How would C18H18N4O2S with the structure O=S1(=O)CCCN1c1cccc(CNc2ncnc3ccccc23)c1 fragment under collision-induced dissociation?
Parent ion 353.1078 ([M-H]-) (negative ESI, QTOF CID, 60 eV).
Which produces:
102.0349 16
117.0475 6
129.0442 3
142.0414 100
144.0574 10
261.1126 7
